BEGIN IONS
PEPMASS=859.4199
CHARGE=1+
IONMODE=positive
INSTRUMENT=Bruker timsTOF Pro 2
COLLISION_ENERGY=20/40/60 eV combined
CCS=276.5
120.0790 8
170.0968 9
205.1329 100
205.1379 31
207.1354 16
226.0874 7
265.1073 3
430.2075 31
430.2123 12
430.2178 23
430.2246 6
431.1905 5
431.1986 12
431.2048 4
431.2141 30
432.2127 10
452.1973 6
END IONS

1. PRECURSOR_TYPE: [2M+H]+
2. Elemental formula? C26H27N3O3
3. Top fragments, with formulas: 430.2123 C26H28N3O3+, 226.0874 C14H12NO2+, 205.1329 C12H17N2O+, 170.0968 C12H12N+, 120.0790 C8H10N+
4. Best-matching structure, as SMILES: CN(C(=O)CNC(=O)Cc1cccc2ccccc12)C1CCN(Cc2ccccc2)C1=O
